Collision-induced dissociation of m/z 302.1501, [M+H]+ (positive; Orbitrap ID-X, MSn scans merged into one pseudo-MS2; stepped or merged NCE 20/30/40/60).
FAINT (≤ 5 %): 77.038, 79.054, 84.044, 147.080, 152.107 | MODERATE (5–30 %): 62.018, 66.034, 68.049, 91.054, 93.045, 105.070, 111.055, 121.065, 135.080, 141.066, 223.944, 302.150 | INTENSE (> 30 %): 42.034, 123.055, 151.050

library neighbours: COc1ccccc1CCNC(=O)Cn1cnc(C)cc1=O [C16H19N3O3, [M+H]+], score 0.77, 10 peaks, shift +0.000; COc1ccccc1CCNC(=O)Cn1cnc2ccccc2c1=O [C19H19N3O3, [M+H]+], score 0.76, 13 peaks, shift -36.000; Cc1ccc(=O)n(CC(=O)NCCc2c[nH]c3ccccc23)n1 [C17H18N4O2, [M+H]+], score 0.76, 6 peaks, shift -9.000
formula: C16H19N3O3
diagnostic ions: 121.065 = methoxybenzyl, 91.054 = benzyl/tropylium
smiles: COc1ccc(CCNC(=O)Cn2cncc(C)c2=O)cc1
